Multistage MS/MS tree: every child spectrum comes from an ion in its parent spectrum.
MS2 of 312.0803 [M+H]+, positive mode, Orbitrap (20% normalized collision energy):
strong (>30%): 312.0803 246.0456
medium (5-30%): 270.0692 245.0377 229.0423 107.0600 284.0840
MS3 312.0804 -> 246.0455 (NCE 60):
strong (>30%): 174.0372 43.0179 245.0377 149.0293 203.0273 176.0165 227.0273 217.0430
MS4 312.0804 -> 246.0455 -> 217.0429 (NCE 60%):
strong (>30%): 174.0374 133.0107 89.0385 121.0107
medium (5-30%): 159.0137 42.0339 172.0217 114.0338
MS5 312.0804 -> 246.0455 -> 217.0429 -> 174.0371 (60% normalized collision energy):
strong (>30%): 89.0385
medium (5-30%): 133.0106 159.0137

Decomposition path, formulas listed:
C16H14N3O2S+ -(C4H4N)-> C12H10N2O2S+ -(CHO)-> C11H9N2OS+ -(CHNO)-> C10H8NS+
So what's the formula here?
C16H13N3O2S
Structure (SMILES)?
Cc1ccc(-c2csc3nc(C)n(-n4cccc4)c(=O)c23)o1
